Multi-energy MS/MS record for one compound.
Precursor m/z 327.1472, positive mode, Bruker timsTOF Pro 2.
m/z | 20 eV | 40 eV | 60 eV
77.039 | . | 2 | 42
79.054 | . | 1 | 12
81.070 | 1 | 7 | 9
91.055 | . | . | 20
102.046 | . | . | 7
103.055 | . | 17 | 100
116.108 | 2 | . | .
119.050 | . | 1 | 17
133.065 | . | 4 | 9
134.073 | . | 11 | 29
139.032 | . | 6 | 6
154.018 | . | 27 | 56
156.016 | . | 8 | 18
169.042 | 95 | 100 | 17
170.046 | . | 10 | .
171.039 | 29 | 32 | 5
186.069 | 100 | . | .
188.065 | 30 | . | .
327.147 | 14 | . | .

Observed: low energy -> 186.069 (C9H13ClNO+) base peak; high energy -> 103.055 (C8H7+) base peak.
Question: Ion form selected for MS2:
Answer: [M+H]+
Question: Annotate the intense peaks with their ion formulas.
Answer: 186.069 C9H13ClNO+; 169.042 C9H10ClO+; 154.018 C8H7ClO+; 119.050 C8H7O+; 103.055 C8H7+; 91.055 C7H7+; 79.054 C6H7+; 77.039 C6H5+
Question: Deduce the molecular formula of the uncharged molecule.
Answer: C16H23ClN2O3
Question: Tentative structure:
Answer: COc1ccc(Cl)cc1CCNC(=O)NC1CCC(O)CC1
